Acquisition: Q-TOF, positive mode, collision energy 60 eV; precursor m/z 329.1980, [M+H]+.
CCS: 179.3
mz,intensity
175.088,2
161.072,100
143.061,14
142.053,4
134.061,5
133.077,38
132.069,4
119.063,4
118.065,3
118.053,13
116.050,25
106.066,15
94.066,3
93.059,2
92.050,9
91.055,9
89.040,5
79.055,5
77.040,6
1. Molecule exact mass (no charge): 328.1899
2. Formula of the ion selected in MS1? C18H25N4O2+
3. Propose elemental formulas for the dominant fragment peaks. 161.072 C9H9N2O+, 143.061 C9H7N2+, 134.061 C8H8NO+, 133.077 C8H9N2+, 118.053 C7H6N2+, 116.050 C8H6N+, 106.066 C7H8N+, 92.050 C6H6N+
4. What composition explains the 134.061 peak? C8H8NO+
5. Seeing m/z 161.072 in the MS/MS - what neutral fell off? C9H16N2O
6. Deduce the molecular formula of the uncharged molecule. C18H24N4O2
7. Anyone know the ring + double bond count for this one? 9
8. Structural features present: nitrile, pyridine
9. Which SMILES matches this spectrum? [nH]1c(C)c(CCc2nc(C(C)(CC)CC)no2)c(C)c(C#N)c1=O
